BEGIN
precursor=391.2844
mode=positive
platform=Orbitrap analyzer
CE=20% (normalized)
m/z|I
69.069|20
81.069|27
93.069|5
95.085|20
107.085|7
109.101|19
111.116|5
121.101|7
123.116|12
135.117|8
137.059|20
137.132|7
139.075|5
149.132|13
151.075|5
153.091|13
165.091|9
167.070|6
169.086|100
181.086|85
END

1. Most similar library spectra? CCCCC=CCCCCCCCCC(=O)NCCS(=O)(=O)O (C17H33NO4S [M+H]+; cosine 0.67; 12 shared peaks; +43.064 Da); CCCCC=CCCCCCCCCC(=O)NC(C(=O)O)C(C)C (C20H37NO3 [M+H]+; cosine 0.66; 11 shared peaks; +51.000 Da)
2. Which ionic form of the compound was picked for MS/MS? [M+H]+
3. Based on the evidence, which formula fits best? C24H38O4
4. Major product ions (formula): 181.086 C10H13O3+, 169.086 C9H13O3+, 149.132 C11H17+, 137.059 C8H9O2+, 109.101 C8H13+, 95.085 C7H11+, 81.069 C6H9+, 69.069 C5H9+
5. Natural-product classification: Terpenoids / Meroterpenoids
6. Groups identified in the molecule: ketone; alcohol; methoxy; prenyl
7. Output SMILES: COC1=C(OC)C(O)C(CC=C(C)CCC=C(C)CCC=C(C)C)C(C)C1=O
8. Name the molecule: antroquinonol
